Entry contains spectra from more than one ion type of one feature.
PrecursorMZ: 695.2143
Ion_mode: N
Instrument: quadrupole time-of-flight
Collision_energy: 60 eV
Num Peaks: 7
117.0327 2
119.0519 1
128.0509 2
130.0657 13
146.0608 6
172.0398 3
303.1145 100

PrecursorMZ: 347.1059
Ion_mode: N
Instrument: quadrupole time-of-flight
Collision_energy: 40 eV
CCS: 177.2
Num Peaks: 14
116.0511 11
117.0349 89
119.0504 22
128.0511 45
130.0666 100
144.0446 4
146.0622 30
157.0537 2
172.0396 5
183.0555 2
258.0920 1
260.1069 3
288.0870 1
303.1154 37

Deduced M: 348.1108 from 695.2143 as [2M-H]-; 348.1132 from 347.1059 as [M-H]-.
FORMULA	C20H16N2O4
FRAGMENTS	from the [M-H]- precursor, 303.1154 C19H15N2O2-; 146.0622 C9H8NO-; 130.0666 C9H8N-; 128.0511 C9H6N-; 117.0349 C8H5O-
SMILES	O=C(Cc1c[nH]c2ccccc12)NCc1c(C(=O)O)oc2ccccc12
